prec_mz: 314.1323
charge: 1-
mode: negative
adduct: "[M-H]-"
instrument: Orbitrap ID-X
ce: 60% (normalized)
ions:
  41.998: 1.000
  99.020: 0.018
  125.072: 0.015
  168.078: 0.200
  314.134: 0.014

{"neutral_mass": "315.1394", "candidate_formulas": "C14H19F2N3O3 (+0.4 ppm), C16H23ClFNO2 (-1.8 ppm), C9H20ClF2N7O (+3.1 ppm), C11H20F3N3O4 (-3.2 ppm), C10H26N3O4PS (+4.5 ppm); 18 CHNOPSFCl formulas within 5 ppm", "formula": "C14H19F2N3O3", "fragments": "168.078 C7H10N3O2-, 41.998 CNO-", "diagnostic_ions": "41.998 = cyanate", "smiles": "O=C1NC(=O)C2(CCCN(C(=O)C3CCC(F)(F)CC3)C2)N1"}
